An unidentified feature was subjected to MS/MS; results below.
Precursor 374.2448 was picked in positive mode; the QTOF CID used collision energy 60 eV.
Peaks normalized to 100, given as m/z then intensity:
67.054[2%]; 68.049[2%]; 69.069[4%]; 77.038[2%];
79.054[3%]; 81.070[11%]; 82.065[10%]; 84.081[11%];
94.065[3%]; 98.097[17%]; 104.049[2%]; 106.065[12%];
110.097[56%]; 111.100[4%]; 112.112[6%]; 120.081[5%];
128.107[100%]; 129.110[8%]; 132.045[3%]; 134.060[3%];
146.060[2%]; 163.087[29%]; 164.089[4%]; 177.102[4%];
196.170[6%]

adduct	[M+H]+
formula	C21H31N3O3
smiles	CNC(=O)c1cccc(NC(=O)C(C)N2CCC(OC3CCCC3)CC2)c1
name	3-{2-[4-(cyclopentyloxy)piperidin-1-yl]propanamido}-N-methylbenzamide
